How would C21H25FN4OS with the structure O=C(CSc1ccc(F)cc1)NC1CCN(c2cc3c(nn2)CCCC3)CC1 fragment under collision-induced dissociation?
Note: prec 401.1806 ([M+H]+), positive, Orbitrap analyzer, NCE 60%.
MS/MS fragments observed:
MZ:401.1800, rel:0.03, ion:C21H26FN4OS+; MZ:233.1763, rel:0.04, ion:C13H21N4+; MZ:231.1606, rel:0.06, ion:C13H19N4+; MZ:216.1496, rel:0.49, ion:C13H18N3+; MZ:215.1419, rel:0.05; MZ:214.1340, rel:0.07, ion:C13H16N3+; MZ:200.1183, rel:0.04, ion:C12H14N3+; MZ:188.1182, rel:0.18, ion:C11H14N3+; MZ:186.1026, rel:0.03, ion:C11H12N3+; MZ:176.1183, rel:0.54, ion:C10H14N3+; MZ:174.1027, rel:0.03, ion:C10H12N3+; MZ:163.1103, rel:0.05, ion:C9H13N3+; MZ:162.1025, rel:1.00, ion:C9H12N3+; MZ:150.1025, rel:0.20, ion:C8H12N3+; MZ:141.0168, rel:0.02, ion:C7H6FS+; MZ:136.0994, rel:0.03; MZ:135.0916, rel:0.09, ion:C8H11N2+; MZ:134.0838, rel:0.08, ion:C8H10N2+; MZ:108.0681, rel:0.05, ion:C6H8N2+; MZ:82.0650, rel:0.08, ion:C5H8N+
